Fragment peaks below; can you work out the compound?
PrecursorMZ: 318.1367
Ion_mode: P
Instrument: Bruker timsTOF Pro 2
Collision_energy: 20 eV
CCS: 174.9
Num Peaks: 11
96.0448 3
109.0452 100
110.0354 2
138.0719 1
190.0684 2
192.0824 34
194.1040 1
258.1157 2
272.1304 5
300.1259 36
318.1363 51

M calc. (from [M+H]+): 318.1367 - 1.0073 = 317.1294 Da
Of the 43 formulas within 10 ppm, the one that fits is C15H16FN5O2 (+2.0 ppm, RDBE 10).
Going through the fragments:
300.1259 C15H15FN5O+, loss of water (H2O)
272.1304 C14H15FN5+, loss of CH2O2
192.0824 C11H11FNO+, loss of C4H6N4O
109.0452 C7H6F+, loss of C8H11N5O2; fluorobenzyl
96.0448 C5H6NO+, loss of C10H11FN4O
Substructure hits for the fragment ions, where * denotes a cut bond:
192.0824 *C1CCN(Cc2ccc(F)cc2)C1=O
109.0452 *Cc1ccc(F)cc1
96.0448 *CN1CCC(*)C1=O
The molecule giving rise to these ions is Cn1ncc(C(=O)NC2CCN(Cc3ccc(F)cc3)C2=O)n1 (C15H16FN5O2).
